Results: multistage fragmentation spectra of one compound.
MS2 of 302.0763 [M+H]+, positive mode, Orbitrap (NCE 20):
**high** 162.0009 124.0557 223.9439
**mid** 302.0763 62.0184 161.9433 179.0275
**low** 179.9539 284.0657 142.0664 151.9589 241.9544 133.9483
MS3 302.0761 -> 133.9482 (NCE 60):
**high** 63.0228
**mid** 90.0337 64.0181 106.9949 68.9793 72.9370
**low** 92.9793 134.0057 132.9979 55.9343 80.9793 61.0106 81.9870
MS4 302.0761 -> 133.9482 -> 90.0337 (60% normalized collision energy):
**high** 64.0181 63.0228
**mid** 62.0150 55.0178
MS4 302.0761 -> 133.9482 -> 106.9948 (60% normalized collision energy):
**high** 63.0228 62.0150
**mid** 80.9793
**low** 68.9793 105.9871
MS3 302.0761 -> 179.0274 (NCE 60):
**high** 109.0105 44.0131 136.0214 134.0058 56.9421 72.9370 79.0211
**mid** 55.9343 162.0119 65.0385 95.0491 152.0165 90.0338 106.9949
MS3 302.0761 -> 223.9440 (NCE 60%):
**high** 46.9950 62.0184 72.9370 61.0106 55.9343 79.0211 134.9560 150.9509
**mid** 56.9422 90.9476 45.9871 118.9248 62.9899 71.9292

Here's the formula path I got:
C15H13FN3OS+ -(C7H6FN)-> C8H7N2OS+
Formula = C15H12FN3OS
Smiles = CC(NC(=O)c1ccc2ncsc2c1)c1ncccc1F
Name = N-[(1R)-1-(3-fluoropyridin-2-yl)ethyl]-1,3-benzothiazole-6-carboxamide
